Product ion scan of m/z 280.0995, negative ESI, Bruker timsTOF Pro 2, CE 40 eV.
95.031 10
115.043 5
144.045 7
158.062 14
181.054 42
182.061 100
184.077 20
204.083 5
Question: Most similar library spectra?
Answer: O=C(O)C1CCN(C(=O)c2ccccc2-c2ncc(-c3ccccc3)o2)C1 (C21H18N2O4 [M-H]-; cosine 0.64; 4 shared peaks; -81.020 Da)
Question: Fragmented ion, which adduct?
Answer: [M-H]-
Question: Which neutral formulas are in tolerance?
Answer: C14H16FNO4 (+1.6 ppm), C10H15N7OS (+3.2 ppm), C14H19NO3S (-6.4 ppm); 25 CHNOPSFCl formulas within 10 ppm
Question: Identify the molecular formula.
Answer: C14H16FNO4
Question: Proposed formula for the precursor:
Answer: C14H15FNO4-
Question: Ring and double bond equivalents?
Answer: 7
Question: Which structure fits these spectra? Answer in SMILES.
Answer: C1CCC(COC)(C(=O)O)N1C(=O)c1ccccc1F
